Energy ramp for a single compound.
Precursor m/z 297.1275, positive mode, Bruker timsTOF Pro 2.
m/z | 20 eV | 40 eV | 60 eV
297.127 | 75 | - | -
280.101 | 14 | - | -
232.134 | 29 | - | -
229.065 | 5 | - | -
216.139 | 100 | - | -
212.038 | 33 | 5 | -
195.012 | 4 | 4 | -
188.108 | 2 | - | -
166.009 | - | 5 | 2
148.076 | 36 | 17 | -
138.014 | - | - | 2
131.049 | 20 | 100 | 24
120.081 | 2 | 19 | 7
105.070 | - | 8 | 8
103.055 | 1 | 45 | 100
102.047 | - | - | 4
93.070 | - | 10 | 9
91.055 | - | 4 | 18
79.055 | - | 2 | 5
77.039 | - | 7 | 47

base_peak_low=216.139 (C14H18NO+); base_peak_high=103.055 (C8H7+)
Which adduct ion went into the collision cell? [M+H]+
Assigned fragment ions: 280.101 C14H18NO3S+, 216.139 C14H18NO+, 212.038 C9H10NO3S+, 148.076 C9H10NO+, 131.049 C9H7O+, 120.081 C8H10N+, 103.055 C8H7+, 77.039 C6H5+
Elemental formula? C14H20N2O3S
Structure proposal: c1c(C(=O)NCC2CCC2)c(C)cc(C)c1S(N)(=O)=O
Q: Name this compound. N-(cyclobutylmethyl)-2,4-dimethyl-5-sulfamoylbenzamide
